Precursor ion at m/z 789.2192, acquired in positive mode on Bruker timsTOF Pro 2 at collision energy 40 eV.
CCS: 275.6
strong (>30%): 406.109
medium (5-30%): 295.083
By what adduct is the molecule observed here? [2M+Na]+. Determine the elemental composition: C21H18FNO5. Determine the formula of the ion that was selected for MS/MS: C42H36F2N2NaO10+.
